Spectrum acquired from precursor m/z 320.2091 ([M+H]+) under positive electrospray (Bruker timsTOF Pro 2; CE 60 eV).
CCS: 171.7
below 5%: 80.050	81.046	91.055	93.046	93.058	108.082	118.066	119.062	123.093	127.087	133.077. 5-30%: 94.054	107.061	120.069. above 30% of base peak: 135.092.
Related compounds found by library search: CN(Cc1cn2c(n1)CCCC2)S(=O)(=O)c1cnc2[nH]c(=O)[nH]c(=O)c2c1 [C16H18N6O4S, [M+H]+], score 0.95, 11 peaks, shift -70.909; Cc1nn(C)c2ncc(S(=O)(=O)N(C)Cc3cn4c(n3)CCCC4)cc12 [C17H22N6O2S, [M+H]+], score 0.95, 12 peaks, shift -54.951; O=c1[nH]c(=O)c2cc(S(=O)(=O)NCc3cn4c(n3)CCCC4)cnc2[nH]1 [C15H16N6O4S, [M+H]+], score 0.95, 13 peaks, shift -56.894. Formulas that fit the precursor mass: C14H30N3O3P (-2.1 ppm), C16H25N5O2 (+3.1 ppm), C16H33NOS2 (+4.6 ppm), C11H25F4N5O (+7.2 ppm), C21H25N3 (-9.5 ppm); 12 CHNOPSFCl formulas within 10 ppm. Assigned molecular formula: C16H25N5O2. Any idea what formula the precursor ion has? C16H26N5O2+. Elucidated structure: C1CCc2nc(CNC(=O)N3CCCN(C(C)=O)CC3)cn2C1.
